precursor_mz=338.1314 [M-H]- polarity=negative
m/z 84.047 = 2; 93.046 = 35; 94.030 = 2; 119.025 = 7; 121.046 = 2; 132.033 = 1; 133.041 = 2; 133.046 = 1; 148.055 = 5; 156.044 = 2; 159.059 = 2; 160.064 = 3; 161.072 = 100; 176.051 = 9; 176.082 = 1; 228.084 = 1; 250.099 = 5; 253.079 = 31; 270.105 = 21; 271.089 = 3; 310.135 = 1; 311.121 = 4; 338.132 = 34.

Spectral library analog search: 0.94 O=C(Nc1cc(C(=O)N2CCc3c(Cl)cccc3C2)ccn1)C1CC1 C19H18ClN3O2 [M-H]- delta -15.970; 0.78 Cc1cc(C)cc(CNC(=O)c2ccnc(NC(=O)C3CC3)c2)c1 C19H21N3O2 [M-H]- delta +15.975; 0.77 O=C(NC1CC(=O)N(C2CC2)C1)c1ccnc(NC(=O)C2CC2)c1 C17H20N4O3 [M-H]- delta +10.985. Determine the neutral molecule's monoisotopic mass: 339.1383. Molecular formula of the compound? C19H18FN3O2. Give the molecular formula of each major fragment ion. 270.105 C15H13FN3O-, 253.079 C15H10FN2O-, 176.051 C10H7FNO-, 161.072 C9H9N2O-, 93.046 C5H5N2-. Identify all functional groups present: amide; benzene ring; pyridine; aryl fluoride. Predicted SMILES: O=C(Nc1cc(C(=O)N2CCc3c(F)cccc3C2)ccn1)C1CC1. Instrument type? Bruker timsTOF Pro 2. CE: 40 eV. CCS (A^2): 183.0.
